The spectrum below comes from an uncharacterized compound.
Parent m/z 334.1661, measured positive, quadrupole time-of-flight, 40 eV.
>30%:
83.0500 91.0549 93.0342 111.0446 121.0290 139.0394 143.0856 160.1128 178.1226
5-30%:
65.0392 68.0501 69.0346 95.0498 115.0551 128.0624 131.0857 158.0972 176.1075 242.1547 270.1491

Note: [M+H]+ assumed; M = 334.1661 - 1.0073 = 333.1588 Da.
There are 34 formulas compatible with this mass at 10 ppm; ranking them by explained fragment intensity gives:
C18H23NO5 +3.6 ppm, 100%
C16H20FN5O2 -3.8 ppm, 100%
C17H24N3O2P -5.4 ppm, 100%
Equal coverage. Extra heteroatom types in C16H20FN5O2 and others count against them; C18H23NO5 stands (+3.6 ppm, RDBE 8).
Here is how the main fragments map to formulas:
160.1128 C11H14N+, loss of C7H10O5
121.0290 C7H5O2+, loss of C11H19NO3
111.0446 C6H7O2+, loss of C12H17NO3
91.0549 C7H7+, loss of C11H17NO5
83.0500 C5H7O+, loss of C13H17NO4
Fragments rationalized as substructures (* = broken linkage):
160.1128 *CC1(c2ccccc2)CCN(*)C1
Structure: O=C(C1=CC(O)C(O)C(O)C1)N1CCC(CO)(c2ccccc2)C1 (C18H23NO5).
Alternative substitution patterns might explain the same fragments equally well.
